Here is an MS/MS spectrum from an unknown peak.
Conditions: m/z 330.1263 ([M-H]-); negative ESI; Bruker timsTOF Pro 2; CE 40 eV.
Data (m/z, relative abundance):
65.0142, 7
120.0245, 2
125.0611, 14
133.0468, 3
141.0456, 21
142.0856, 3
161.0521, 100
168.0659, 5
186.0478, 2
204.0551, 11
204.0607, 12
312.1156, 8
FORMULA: C17H18FN3O3
SMILES: O=C(NC1CCC(C(=O)O)CC1)c1cc(-c2ccccc2F)n[nH]1
